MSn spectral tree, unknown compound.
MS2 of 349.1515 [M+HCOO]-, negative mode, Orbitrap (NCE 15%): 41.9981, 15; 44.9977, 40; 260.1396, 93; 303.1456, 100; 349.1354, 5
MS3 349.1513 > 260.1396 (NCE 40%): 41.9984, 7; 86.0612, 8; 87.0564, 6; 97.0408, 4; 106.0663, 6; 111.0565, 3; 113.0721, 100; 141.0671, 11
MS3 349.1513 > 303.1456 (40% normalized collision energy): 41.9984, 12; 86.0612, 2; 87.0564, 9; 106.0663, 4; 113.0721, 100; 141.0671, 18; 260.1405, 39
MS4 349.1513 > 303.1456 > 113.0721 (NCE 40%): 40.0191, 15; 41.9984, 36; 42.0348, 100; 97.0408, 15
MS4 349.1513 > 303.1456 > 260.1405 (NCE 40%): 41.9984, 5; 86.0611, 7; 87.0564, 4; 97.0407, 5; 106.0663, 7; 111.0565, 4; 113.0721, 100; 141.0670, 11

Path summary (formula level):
C16H21N4O5- -(C2H3NO3)-> C14H18N3O2-
C16H21N4O5- -(CH2O2)-> C15H19N4O3- -(C10H10N2O2)-> C5H9N2O-
C16H21N4O5- -(CH2O2)-> C15H19N4O3- -(CHNO)-> C14H18N3O2-
formula: C15H20N4O3
smiles: Cc1ccc(N2CCC(NC(=O)C(C)NC(N)=O)C2=O)cc1
